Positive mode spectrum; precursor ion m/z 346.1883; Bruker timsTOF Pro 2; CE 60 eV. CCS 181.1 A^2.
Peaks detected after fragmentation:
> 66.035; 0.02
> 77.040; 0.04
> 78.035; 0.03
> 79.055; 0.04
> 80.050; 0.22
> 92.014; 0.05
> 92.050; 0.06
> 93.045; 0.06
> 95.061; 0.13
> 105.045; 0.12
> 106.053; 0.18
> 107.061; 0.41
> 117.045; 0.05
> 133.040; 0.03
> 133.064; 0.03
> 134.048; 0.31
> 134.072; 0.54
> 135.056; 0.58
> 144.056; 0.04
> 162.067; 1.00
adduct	[M+H]+
neutral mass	345.1801
precursor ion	C17H24N5O3+
fragments	162.067 C8H8N3O+, 135.056 C7H7N2O+, 134.072 C7H8N3+, 107.061 C6H7N2+, 80.050 C5H6N+
formula	C17H23N5O3
rdbe	9
groups	amide, nitrile, urea
smiles	Cc1nn(CC(=O)NC(=O)NC2CCCCC2C)c(=O)c(C#N)c1C
